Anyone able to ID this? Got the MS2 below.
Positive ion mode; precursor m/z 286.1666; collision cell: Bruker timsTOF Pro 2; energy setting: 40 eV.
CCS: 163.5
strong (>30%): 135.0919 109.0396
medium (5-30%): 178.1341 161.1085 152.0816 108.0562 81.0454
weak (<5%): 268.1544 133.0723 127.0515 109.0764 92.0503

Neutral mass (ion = [M+H]+): 286.1666 - 1.0073 = 285.1593 Da.
15 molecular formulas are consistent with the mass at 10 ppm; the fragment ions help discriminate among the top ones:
C7H21ClFN9 +0.3 ppm, 86%
C15H19N5O +1.3 ppm, 99%
C12H20FN5O2 -2.7 ppm, 99%
C13H24N3O2P -4.5 ppm, 99%
C14H24ClN3O -5.1 ppm, 96%
Result: C15H19N5O (+1.3 ppm, RDBE 9). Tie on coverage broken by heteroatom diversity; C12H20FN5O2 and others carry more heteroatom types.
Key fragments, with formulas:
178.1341 C10H16N3+, loss of C5H4N2O
152.0816 C7H10N3O+, loss of C8H10N2
135.0919 C8H11N2+, loss of C7H9N3O
109.0396 C5H5N2O+, loss of C10H15N3
108.0562 C5H6N3+, loss of C10H14N2O
Substructure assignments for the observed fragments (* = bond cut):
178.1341 *N1CCN(c2cc(C)ccn2)CC1
109.0396 *C(=O)c1c[nH]c(C)n1
The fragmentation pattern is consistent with Cc1ccnc(N2CCN(C(=O)c3c[nH]c(C)n3)CC2)c1, formula C15H19N5O.
Heads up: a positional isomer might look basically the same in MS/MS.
